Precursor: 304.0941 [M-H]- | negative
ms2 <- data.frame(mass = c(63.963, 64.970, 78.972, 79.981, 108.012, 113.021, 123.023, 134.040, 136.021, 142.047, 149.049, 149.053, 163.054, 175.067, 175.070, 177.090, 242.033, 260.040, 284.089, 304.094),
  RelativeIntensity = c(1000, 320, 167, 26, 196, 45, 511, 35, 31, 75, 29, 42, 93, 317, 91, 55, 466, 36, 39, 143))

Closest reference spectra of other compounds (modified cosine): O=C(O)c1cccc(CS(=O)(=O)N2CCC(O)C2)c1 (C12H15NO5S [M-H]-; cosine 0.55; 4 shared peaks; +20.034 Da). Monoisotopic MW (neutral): 305.1010. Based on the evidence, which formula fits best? C12H17F2N3O2S. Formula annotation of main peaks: 242.033 C10H8F2N2OS-; 123.023 C2H7N2O2S-; 63.963 O2S-. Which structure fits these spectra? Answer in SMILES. CN(C)S(=O)(=O)NC1CCN(c2ccc(F)cc2F)C1. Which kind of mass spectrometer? Bruker timsTOF Pro 2. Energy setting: 40 eV. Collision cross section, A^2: 167.5.
